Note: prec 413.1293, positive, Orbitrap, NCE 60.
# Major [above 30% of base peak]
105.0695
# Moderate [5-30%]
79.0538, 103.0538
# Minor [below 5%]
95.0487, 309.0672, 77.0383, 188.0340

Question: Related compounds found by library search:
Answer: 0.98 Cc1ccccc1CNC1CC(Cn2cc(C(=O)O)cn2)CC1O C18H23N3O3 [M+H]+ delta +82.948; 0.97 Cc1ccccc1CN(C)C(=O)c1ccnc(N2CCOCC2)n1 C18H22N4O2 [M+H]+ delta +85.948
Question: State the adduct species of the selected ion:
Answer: [M+H]+
Question: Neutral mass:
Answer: 412.1223
Question: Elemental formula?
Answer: C25H17FN2O3
Question: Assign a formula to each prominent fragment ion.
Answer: 105.0695 C8H9+, 103.0538 C8H7+, 79.0538 C6H7+
Question: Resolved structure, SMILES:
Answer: c12nc(-c3ccccc3F)n(CCc3ccccc3)c(=O)c1c(=O)c1ccccc1o2
